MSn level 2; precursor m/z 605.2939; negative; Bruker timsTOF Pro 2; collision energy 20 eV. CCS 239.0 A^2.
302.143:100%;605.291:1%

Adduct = [2M-H]-
Formula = C14H25NO4S
